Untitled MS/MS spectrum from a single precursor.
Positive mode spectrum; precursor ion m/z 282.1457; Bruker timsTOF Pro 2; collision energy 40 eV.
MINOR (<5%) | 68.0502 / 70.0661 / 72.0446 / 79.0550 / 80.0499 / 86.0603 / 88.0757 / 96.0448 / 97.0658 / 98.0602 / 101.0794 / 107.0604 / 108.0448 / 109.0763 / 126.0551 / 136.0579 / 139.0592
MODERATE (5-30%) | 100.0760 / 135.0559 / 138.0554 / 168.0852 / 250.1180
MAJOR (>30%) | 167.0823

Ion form [M+H]+; neutral M computed as 282.1457 - 1.0073 = 281.1384.
Of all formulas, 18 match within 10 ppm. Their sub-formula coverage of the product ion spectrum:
C13H19N3O4 +3.1 ppm, 93%
C11H21F2N3OS +3.9 ppm, 29%
C11H16FN7O -5.7 ppm, 33%
C8H17F2N7O2 -9.8 ppm, 22%
C12H22F2NO2P +10.0 ppm, 23%
Discriminating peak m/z 167.0823: C13H19N3O4 explains as C8H11N2O2+; C11H16FN7O has no candidate.
The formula C13H19N3O4 best accounts for the observed fragments, at +3.1 ppm and RDBE 6.
Which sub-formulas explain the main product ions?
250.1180 C12H16N3O3+, loss of methanol (CH4O)
167.0823 C8H11N2O2+, loss of C5H9NO2
138.0554 C7H8NO2+, loss of C6H12N2O2
135.0559 C7H7N2O+, loss of C6H13NO3
100.0760 C5H10NO+, loss of C8H10N2O3; methylene-morpholinium
Putative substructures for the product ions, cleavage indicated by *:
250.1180 *C(=O)c1c(C)nn(CC(=O)N2CCOCC2)c1C
167.0823 *Cn1nc(C)c(C(=O)OC)c1C
Compound: COC(=O)c1c(C)nn(CC(=O)N2CCOCC2)c1C; Formula: C13H19N3O4
